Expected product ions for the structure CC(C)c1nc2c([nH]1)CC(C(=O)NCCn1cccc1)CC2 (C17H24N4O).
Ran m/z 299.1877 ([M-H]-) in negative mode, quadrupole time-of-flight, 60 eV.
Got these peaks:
No.|Product m/z|I(rel)
1|135.092|999
2|119.060|146
3|107.061|127
4|120.068|47
5|66.035|33
6|133.075|28
7|106.054|28
